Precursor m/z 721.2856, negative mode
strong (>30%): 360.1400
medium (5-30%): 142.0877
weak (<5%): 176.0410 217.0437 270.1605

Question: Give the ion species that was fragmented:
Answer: [2M-H]-
Question: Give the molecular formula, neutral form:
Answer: C18H23N3O3S
Question: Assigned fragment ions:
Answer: 142.0877 C7H12NO2-
Question: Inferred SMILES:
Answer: CSCc1nc2ccccc2n1CC(=O)NC1(C(=O)O)CCCCC1
Question: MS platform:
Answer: Bruker timsTOF Pro 2
Question: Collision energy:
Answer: stepped 20/40/60 eV
Question: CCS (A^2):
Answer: 262.2
